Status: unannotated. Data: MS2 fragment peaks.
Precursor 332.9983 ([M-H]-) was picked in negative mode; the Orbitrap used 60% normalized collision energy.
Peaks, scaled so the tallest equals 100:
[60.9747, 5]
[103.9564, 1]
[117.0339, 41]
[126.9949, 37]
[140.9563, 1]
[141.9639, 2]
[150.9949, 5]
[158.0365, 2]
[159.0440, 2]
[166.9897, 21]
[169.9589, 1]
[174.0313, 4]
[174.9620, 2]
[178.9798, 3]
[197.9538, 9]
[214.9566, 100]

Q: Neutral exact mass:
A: 334.0067
Q: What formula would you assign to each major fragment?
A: 214.9566 C8H4ClO3S-, 197.9538 C8H3ClO2S-, 178.9798 C8H3O3S-, 117.0339 C8H5O-, 60.9747 CHOS-
Q: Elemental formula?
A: C16H11ClO4S
Q: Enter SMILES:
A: O=C(CS(=O)(=O)c1ccc(Cl)cc1)c1cc2ccccc2o1
